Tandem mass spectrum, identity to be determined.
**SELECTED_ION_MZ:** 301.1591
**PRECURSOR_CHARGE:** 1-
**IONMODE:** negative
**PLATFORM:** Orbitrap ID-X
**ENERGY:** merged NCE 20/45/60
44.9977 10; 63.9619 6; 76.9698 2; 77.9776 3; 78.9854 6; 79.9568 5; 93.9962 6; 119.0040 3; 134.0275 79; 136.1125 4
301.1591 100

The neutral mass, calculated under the [M-H]- assumption, is 301.1591 + 1.0073 = 302.1664 Da.
For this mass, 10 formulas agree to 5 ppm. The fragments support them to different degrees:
C14H26N2O3S -0.1 ppm, 100%
C12H20F2N6O -1.0 ppm, 67%
C16H27ClO3 +5.0 ppm, 8%
Only C14H26N2O3S explains m/z 93.9962, assigning it to CH4NO2S-; C12H20F2N6O does not.
Formula C14H26N2O3S matches the most product ion signal (-0.1 ppm, 3 rings plus double bonds).
Explaining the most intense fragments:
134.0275 C4H8NO2S-, loss of C10H17NO
93.9962 CH4NO2S-, loss of C13H21NO
79.9568 O3S-, loss of C14H25N2
78.9854 CH3O2S-, loss of C13H22N2O
63.9619 O2S-, loss of C14H25N2O
We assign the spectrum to N-(1-{8-azaspiro[4.5]decan-8-yl}-2-methyl-1-oxopropan-2-yl)methanesulfonamide, formula C14H26N2O3S, SMILES CC(C)(NS(C)(=O)=O)C(=O)N1CCC2(CCCC2)CC1.
